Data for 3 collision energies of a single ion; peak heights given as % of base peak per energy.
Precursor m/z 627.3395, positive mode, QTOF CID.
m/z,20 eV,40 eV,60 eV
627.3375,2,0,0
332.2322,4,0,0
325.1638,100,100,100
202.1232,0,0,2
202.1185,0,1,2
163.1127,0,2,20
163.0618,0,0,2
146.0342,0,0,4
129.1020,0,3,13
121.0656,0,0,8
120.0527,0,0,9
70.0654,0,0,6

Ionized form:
[2M+Na]+
Which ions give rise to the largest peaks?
325.1638 C16H22N4NaO2+, 163.1127 C11H15O+
Assigned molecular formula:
C16H22N4O2
Identity:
1-[1-(4-methoxyphenyl)-2-methylpropyl]-3-(1-methyl-1H-pyrazol-3-yl)urea
What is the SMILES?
COc1ccc(C(NC(=O)Nc2ccn(C)n2)C(C)C)cc1
